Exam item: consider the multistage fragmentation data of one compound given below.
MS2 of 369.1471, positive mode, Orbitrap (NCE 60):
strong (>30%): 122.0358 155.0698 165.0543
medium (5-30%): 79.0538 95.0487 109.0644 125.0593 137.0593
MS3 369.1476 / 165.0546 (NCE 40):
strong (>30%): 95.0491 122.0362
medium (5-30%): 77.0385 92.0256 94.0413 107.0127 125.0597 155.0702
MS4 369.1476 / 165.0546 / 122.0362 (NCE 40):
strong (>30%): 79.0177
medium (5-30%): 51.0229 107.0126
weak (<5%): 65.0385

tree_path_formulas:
C17H25N2O5S+, minus C8H16N2O2S gives C9H9O3+, minus C2H3O gives C7H6O2+
Precursor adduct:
[M+H]+
Identify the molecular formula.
C17H24N2O5S
Annotation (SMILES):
COc1cc(OC)cc(C(=O)N2CCN(C3CCS(=O)(=O)C3)CC2)c1
